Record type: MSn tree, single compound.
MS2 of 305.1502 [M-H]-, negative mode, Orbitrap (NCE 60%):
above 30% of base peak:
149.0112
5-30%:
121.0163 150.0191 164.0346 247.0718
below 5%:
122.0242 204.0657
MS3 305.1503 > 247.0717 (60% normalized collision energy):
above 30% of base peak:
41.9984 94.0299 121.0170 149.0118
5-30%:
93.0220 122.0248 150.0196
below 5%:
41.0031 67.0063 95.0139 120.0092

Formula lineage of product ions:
C16H21N2O4- -(C4H10)-> C12H11N2O4-
Q: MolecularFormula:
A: C16H22N2O4
Q: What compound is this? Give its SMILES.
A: COc1cc(NC(=O)C2CCCC(=O)N2)ccc1OC(C)C
